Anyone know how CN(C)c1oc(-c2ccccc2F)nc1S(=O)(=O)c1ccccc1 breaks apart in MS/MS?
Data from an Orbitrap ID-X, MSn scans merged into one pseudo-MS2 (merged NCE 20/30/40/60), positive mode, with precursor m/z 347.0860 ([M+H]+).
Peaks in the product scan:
42.034 13 C2H4N+
57.057 39
75.023 32 C6H3+
97.010 12 C5H5S+
107.029 24
113.040 11
123.024 38
123.035 16
125.005 11 C6H5OS+
134.040 65 C8H5FN+
136.056 41 C8H7FN+
206.085 100
